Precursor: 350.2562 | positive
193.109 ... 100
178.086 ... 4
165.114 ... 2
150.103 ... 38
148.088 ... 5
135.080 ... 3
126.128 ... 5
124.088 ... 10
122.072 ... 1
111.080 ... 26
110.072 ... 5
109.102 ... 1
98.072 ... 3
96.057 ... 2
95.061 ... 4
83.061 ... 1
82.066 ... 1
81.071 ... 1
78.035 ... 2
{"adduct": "[M+H]+", "candidate_formulas": "C17H36ClN3O2 (-2.0 ppm), C18H31N5O2 (+3.3 ppm), C13H32ClN9 (+5.7 ppm), C13H29F2N9 (-7.1 ppm), C17H35NO6 (+7.1 ppm); 10 CHNOPSFCl formulas within 10 ppm", "formula": "C18H31N5O2", "smiles": "CCCC1(COC)CCCN1C(=O)NC1CCc2nc(CC)nn2C1", "instrument": "Bruker timsTOF Pro 2", "collision_energy": "60 eV", "ccs": "187.1"}
